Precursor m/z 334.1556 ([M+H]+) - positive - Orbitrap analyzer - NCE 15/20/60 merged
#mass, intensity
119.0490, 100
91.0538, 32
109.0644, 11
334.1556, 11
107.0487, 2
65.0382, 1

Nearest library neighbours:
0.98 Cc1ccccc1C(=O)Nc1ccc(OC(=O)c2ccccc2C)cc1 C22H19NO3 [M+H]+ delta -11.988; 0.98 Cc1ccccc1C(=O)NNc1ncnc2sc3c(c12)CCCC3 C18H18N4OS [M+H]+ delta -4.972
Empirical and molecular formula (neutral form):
C20H19N3O2
Key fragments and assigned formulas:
119.0490 C8H7O+; 91.0538 C7H7+
Assign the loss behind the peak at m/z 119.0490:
C12H13N3O
Which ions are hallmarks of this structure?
91.0538 = benzyl/tropylium
Top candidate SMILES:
Cc1ccccc1C(=O)Nc1ccccc1Cc1nc(C2CC2)no1
